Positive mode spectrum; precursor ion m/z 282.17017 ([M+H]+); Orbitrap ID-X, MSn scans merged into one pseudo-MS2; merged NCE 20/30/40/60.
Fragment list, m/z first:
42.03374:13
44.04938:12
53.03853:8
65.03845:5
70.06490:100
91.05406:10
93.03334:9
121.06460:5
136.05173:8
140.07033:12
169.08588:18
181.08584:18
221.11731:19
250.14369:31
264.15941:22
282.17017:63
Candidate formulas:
C15H23NO4 (+0.7 ppm), C13H25F2NOS (+1.4 ppm), C10H24ClN5O2 (+3.7 ppm), C9H24N5O3P (+4.3 ppm); 7 CHNOPSFCl formulas within 5 ppm
Suggest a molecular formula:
C15H23NO4
Name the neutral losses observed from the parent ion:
H2O (water) to 264.15941; CH4O (methanol) to 250.14369
Which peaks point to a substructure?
91.05406 = benzyl/tropylium
Q: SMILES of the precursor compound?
COc1cc(OC)cc(OC)c1C1CCN(C)CC1O
